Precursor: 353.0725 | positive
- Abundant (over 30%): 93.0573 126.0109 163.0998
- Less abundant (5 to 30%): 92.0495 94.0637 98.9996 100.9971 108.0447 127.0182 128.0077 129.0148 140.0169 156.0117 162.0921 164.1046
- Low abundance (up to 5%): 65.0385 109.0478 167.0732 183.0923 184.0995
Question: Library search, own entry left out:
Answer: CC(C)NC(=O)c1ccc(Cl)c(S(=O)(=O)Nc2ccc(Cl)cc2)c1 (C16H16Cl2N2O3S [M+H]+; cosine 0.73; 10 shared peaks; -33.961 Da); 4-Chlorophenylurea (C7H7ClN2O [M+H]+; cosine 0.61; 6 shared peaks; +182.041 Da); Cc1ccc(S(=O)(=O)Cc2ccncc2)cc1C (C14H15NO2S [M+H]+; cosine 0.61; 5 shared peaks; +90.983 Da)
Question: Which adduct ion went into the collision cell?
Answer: [M+H]+
Question: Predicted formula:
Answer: C16H17ClN2O3S
Question: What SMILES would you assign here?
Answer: c1cc(S(=O)(=O)Nc2ccc(Cl)cc2)ccc1NC(=O)CCC
Question: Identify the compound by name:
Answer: N-{4-[(4-chlorophenyl)sulfamoyl]phenyl}butanamide
Question: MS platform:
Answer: Bruker timsTOF Pro 2
Question: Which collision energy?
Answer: 40 eV
Question: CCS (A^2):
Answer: 189.0
